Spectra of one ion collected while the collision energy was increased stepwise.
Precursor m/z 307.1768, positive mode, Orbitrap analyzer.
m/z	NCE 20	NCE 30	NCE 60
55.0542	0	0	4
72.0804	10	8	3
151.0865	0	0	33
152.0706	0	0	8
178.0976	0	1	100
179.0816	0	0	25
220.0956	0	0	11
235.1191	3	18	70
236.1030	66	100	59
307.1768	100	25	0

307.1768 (C15H23N4O3+) dominates at low energy and 178.0976 (C9H12N3O+) at high energy.
Adduct	[M+H]+
Formula	C15H22N4O3
Smiles	CCc1cnc2c(c1NC(CC)CO)c(=O)n(C)c(=O)n2C
